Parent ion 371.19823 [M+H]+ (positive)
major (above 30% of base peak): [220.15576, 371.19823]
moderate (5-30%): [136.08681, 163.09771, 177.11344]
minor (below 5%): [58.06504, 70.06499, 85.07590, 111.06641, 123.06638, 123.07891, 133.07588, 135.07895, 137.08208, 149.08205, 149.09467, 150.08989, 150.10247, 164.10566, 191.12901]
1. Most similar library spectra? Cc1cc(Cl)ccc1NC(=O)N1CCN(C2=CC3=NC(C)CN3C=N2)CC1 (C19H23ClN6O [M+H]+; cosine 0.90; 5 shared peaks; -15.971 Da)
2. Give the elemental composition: C19H23FN6O
3. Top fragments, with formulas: 220.15576 C11H18N5+, 177.11344 C9H13N4+, 163.09771 C8H11N4+
4. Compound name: N-[(3-FLUOROPHENYL)METHYL]-4-{3-METHYL-2H,3H-IMIDAZO[1,2-C]PYRIMIDIN-7-YL}PIPERAZINE-1-CARBOXAMIDE
5. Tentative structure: CC1CN=C2C=C(N3CCN(C(=O)NCc4cccc(F)c4)CC3)N=CN21
6. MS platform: Orbitrap ID-X, MSn scans merged into one pseudo-MS2
7. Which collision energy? merged NCE 20/40/45/60
